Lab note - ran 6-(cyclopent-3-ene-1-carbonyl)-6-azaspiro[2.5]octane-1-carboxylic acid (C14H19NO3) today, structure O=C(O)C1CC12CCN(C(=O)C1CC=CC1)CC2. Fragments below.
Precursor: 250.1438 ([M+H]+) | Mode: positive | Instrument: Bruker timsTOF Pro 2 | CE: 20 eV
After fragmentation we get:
95.0496:43 109.0651:32 110.0972:48 121.0657:21 136.0764:26 138.0919:999 156.1026:614 164.0708:20 182.0820:29 204.1383:63 232.1334:480 250.1443:968
Ion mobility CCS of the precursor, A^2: 157.4
